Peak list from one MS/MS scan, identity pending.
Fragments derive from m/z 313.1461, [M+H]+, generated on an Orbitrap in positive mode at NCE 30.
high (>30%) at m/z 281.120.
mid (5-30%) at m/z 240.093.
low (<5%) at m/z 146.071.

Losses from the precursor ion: CH4O (methanol) to 281.120
Molecular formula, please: C17H17FN4O
Enter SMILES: COC(C)(CNc1ncnc2ncccc12)c1ccccc1F
Proposed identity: N-[2-(2-Fluorophenyl)-2-methoxypropyl]pyrido[2,3-d]pyrimidin-4-amine
